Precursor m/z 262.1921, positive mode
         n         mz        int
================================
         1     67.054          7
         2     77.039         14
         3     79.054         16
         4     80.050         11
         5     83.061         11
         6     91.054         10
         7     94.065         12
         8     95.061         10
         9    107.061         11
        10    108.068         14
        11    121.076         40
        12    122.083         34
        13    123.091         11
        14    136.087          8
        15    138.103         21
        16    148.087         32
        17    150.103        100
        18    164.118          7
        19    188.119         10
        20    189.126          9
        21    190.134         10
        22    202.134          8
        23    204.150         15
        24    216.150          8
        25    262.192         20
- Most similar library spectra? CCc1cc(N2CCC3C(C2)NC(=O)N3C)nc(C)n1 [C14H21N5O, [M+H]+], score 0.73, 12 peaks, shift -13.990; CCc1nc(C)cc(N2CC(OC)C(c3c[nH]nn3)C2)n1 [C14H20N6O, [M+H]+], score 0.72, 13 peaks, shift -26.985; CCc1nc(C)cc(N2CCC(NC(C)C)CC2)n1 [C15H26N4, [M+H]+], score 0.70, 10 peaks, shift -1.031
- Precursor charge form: [M+H]+
- Enter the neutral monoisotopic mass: 261.1841
- Formula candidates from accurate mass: C15H23N3O (+2.7 ppm), C14H28ClNO (-4.3 ppm), C8H20FN9 (+8.6 ppm); 5 CHNOPSFCl formulas within 10 ppm
- Provide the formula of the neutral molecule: C15H23N3O
- Assign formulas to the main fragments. 150.103 C8H12N3+, 148.087 C8H10N3+, 138.103 C7H12N3+, 122.083 C7H10N2+, 121.076 C7H9N2+
- Please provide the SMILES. C1N(c2cc(C)nc(CC)n2)CCC12CCOCC2
- Chemical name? 2-(2-ethyl-6-methylpyrimidin-4-yl)-8-oxa-2-azaspiro[4.5]decane
- MS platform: Bruker timsTOF Pro 2
- Which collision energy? 60 eV
- Collision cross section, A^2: 166.7
